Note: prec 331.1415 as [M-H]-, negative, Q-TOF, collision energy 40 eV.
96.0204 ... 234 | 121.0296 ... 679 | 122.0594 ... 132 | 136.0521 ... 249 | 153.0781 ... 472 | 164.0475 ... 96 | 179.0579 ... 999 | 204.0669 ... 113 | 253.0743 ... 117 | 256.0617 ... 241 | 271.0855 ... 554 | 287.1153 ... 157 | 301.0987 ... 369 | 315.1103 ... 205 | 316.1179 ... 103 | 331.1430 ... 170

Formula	C16H20N4O4
Precursor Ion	C16H19N4O4-
Groups	amide, methoxy, benzene ring
Smiles	COc1ccc(C(=O)NC2CCOC2c2ncn[nH]2)c(C)c1OC
Name	3,4-dimethoxy-2-methyl-N-[(2R,3S)-2-(1H-1,2,4-triazol-5-yl)oxolan-3-yl]benzamide
